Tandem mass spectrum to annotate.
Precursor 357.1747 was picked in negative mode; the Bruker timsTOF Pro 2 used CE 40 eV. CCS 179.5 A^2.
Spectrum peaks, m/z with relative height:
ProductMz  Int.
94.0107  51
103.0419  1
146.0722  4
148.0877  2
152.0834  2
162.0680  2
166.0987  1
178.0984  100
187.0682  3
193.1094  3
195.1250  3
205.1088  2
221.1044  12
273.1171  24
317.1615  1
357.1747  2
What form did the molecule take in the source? [M-H]-
Based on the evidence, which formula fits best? C16H24F2N4O3
Give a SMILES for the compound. COCc1n[nH]c(C2CCCCN2C(=O)C(F)(F)C2(O)CCCC2)n1
